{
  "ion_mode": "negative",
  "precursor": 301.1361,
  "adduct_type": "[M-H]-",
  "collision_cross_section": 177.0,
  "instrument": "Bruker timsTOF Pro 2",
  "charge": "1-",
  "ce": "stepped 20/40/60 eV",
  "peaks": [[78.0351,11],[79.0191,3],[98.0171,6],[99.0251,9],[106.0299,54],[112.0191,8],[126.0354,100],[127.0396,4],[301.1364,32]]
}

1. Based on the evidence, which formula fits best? C17H19FN2O2
2. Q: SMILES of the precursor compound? CCc1ccc(C(C)NC(=O)Cn2cc(F)ccc2=O)cc1
3. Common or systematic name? N-[1-(4-ethylphenyl)ethyl]-2-(5-fluoro-2-oxo-1,2-dihydropyridin-1-yl)acetamide
